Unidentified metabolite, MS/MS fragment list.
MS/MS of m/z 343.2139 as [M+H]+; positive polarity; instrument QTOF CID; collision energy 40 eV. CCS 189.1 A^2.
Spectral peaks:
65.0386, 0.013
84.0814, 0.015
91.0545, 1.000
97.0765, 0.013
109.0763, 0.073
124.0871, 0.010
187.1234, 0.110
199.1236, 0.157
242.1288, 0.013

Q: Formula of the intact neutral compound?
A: C19H26N4O2
Q: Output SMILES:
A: N(CC1(O)CCC1)C(=O)NCc1c(C)nn(Cc2ccccc2)c1C
